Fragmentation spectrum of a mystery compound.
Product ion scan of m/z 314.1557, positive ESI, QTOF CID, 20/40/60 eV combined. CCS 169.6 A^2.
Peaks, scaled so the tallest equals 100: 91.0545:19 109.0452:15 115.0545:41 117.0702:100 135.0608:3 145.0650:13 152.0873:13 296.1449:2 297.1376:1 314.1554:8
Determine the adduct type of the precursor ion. [M+H]+
Exact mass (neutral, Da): 313.1478
Write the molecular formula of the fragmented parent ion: C19H21FNO2+
What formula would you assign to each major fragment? 152.0873 C9H11FN+, 145.0650 C10H9O+, 117.0702 C9H9+, 115.0545 C9H7+, 109.0452 C7H6F+, 91.0545 C7H7+
Based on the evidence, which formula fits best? C19H20FNO2
Index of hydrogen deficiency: 10
Canonical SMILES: O=C(NC(CO)Cc1ccc(F)cc1)C1(c2ccccc2)CC1
Annotated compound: N-[1-(4-fluorophenyl)-3-hydroxypropan-2-yl]-1-phenylcyclopropane-1-carboxamide
